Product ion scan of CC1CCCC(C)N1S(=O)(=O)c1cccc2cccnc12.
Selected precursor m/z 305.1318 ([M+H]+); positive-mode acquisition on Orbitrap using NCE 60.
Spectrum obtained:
55.0539   0.426 | 69.0695   0.024 | 70.0648   0.041 | 84.0804   0.035 | 98.0960   0.739 | 112.1117   0.239 | 128.0492   1.000 | 130.0648   0.027 | 146.0598   0.412 | 192.0113   0.316 | 209.0382   0.052 | 210.0221   0.110
